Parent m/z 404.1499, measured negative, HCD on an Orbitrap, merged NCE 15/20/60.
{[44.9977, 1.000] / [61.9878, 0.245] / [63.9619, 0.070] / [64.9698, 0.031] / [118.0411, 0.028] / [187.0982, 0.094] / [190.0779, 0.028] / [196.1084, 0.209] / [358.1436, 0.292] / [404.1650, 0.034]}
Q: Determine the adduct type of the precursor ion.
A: [M+HCOO]-
Q: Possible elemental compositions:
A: C15H25N3O5S (+0.6 ppm), C14H27ClFNO6 (+1.7 ppm), C16H18FN7O2 (+3.1 ppm); 34 CHNOPSFCl formulas within 5 ppm
Q: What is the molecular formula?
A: C15H25N3O5S
Q: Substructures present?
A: amide, sulfonamide, piperazine
Q: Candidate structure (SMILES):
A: O=C(NC1CC1)C(=O)N1CCN(S(=O)(=O)CC2CCCCO2)CC1
Q: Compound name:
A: N-cyclopropyl-2-{4-[(oxan-2-yl)methanesulfonyl]piperazin-1-yl}-2-oxoacetamide
